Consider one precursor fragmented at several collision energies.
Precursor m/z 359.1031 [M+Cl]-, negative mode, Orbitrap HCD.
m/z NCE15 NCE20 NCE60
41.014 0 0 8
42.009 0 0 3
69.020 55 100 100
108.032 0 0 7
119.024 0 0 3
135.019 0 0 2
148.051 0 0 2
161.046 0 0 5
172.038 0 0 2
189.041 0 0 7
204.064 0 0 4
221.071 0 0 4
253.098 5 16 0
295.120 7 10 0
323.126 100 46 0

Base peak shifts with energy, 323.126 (C16H15N6O2-) first, then 69.020 (CHN4-) at the top of the ramp.
{"formula": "C16H16N6O2", "smiles": "COc1ncccc1NC(=O)C(Cc1ccccc1)n1cnnn1"}
